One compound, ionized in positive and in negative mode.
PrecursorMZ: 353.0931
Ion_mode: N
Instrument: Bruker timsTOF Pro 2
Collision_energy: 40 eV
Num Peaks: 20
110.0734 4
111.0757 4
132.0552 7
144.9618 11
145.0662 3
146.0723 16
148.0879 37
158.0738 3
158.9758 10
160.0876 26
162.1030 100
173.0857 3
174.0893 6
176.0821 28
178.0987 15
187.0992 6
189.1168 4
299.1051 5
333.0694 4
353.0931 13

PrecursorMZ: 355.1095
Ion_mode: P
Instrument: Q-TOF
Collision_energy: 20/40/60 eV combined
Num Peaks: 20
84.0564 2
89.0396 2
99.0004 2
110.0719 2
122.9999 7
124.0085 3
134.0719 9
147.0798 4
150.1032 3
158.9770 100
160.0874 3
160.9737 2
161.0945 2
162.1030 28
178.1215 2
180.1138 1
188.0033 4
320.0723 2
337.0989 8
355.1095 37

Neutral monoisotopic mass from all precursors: 354.1004 from 353.0931 as [M-H]-, 354.1022 from 355.1095 as [M+H]+.
{"formula": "C16H20Cl2N4O", "fragments": "from the [M+H]+ precursor, 337.0989 C16H19Cl2N4+; 162.1030 C9H12N3+; 158.9770 C7H5Cl2+; 134.0719 C7H8N3+; 122.9999 C7H4Cl+", "smiles": "Cc1nnc(C2CC(O)C(CNCc3ccc(Cl)cc3Cl)C2)[nH]1"}
